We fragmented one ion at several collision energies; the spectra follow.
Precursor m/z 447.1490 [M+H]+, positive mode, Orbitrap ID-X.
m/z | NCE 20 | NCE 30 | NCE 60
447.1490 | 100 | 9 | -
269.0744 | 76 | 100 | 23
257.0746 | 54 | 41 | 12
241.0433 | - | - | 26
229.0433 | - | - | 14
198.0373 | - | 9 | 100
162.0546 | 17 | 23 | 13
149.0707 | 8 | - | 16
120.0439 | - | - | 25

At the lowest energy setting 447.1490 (C24H23N4O3S+) is the base peak; at the highest, 198.0373 (C12H8NS+) is.
FORMULA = C24H22N4O3S
SMILES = CCN1C(=O)c2cccnc2Sc2cc(CNC(=O)c3ccc(NC(C)=O)cc3)ccc21
NAME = 4-ACETAMIDO-N-[(6-ETHYL-5-OXO-5,6-DIHYDROPYRIDO[2,3-B][1,5]BENZOTHIAZEPIN-9-YL)METHYL]BENZAMIDE
